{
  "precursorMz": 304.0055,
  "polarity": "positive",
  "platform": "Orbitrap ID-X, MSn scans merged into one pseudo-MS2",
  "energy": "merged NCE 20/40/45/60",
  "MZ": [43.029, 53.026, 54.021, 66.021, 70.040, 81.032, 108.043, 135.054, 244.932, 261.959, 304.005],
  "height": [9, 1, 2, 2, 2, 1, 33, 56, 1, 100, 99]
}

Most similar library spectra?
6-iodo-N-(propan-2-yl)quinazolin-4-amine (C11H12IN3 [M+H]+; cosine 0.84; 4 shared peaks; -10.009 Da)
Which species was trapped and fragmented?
[M+H]+
MolecularFormula:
C8H10IN5
Note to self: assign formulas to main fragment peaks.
261.959 C5H5IN5+, 135.054 C5H5N5+
Propose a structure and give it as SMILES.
CC(C)n1nc(I)c2c(N)ncnc21
Identified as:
3-iodo-1-isopropyl-1H-pyrazolo[3,4-d]pyrimidin-4-amine
